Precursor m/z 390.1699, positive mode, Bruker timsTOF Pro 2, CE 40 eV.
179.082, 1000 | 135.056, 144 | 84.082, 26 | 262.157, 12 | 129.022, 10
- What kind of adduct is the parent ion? [M+H]+
- Best-fit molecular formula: C19H24ClN5O2
- Substructure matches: amide; pyridine; piperidine; pyrazole; aryl chloride
- Identify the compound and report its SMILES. CC1Cc2c(C(=O)N3CCC(Nc4ncccc4Cl)CC3)n[nH]c2C(C)O1
